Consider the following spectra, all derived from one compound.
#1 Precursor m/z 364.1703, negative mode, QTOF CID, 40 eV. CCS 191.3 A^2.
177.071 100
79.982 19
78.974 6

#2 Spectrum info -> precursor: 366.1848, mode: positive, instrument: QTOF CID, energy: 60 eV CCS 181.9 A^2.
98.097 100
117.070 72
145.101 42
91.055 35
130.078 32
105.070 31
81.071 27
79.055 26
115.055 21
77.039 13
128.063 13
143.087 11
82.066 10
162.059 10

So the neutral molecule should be 365.1776 from 364.1703 as [M-H]-, 365.1775 from 366.1848 as [M+H]+.
Question: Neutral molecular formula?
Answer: C18H27N3O3S
Question: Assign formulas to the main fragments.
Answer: from the [M-H]- precursor, 177.071 C6H13N2O2S-; 79.982 H2NO2S-; 78.974 HNO2S-
Question: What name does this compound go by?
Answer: 4-(sulfamoylmethyl)-N-[(1,2,3,4-tetrahydronaphthalen-1-yl)methyl]piperidine-1-carboxamide
Question: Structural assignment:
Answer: NS(=O)(=O)CC1CCN(C(=O)NCC2CCCc3ccccc32)CC1
